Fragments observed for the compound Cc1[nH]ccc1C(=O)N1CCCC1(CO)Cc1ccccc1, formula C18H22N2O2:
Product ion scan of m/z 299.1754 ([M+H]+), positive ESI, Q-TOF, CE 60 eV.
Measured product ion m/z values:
80.0505,"0.147" (C5H6N+)
82.0662,"0.026" (C5H8N+)
91.0549,"0.301" (C7H7+)
108.0449,"1.000" (C6H6NO+)
128.0631,"0.035" (C10H8+)
129.0705,"0.056" (C10H9+)
CCS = 168.4
